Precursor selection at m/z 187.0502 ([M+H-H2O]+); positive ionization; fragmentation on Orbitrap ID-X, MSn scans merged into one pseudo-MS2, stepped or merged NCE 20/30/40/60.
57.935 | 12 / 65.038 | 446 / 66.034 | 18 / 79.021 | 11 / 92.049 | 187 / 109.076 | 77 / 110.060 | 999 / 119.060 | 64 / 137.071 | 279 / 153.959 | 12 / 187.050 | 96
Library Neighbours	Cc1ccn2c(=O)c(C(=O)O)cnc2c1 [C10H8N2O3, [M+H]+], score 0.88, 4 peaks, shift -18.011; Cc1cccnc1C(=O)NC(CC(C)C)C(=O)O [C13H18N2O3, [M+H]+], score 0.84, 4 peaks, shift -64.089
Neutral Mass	204.0535
Candidate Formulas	C10H8N2O3 (0.0 ppm), C7H12ClF3O (+3.0 ppm), C6H12F3O2P (+3.9 ppm); 6 CHNOPSFCl formulas within 5 ppm
Formula	C10H8N2O3
Rdbe	8
Smiles	Cc1cccn2c(=O)c(C(=O)O)cnc12
Name	9-METHYL-4-OXO-4H-PYRIDO[1,2-A]PYRIMIDINE-3-CARBOXYLIC ACID
